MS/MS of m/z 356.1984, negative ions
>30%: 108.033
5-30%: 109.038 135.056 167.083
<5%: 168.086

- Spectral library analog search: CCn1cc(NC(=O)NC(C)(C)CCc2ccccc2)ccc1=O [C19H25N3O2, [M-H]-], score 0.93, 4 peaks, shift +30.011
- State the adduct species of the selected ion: [M-H]-
- Formula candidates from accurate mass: C20H27N3O3 (+1.2 ppm), C15H28ClN7O (+3.6 ppm), C10H28FN9O2S (-3.9 ppm), C20H27F4N (-6.4 ppm); 39 CHNOPSFCl formulas within 10 ppm
- Deduce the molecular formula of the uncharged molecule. C20H27N3O3
- What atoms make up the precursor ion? C20H26N3O3-
- Fragment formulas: 167.083 C8H11N2O2-; 135.056 C7H7N2O-; 108.033 C5H4N2O-
- Canonical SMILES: COCCn1cc(NC(=O)NC(CC(C)C)c2ccccc2)ccc1=O
- Which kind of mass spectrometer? Bruker timsTOF Pro 2
- CE: 40 eV
- CCS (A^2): 199.6
